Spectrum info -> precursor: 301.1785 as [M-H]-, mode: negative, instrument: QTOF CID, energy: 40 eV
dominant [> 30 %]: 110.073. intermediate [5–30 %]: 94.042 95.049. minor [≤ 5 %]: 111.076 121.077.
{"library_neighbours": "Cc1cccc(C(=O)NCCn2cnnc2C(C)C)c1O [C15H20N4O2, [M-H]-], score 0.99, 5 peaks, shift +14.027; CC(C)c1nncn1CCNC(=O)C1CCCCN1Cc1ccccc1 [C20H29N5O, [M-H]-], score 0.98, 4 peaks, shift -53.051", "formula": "C15H22N6O", "precursor_ion": "C15H21N6O-", "fragments": "110.073 C5H8N3-, 94.042 C4H4N3-", "smiles": "CC(C)c1nncn1CCNC(=O)c1[nH]nc2c1CCCC2"}
